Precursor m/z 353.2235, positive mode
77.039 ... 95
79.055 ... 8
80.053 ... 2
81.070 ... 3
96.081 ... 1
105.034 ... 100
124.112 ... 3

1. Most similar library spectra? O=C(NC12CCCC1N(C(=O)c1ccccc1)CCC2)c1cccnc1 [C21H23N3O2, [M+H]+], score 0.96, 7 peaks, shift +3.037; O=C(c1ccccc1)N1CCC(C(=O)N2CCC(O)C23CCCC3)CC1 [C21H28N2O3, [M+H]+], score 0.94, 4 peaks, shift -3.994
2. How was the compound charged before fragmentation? [M+H]+
3. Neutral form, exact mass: 352.2151
4. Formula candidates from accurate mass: C22H28N2O2 (+3.3 ppm), C17H29ClN6 (+5.7 ppm), C17H26F2N6 (-7.0 ppm), C15H25FN8O (+7.6 ppm); 30 CHNOPSFCl formulas within 10 ppm
5. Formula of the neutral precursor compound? C22H28N2O2
6. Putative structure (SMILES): N(C(=O)CCCCC#C)C1(C2CCN(C(=O)c3ccccc3)CC2)CC1
7. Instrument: Bruker timsTOF Pro 2
8. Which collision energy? 60 eV
9. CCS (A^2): 182.4
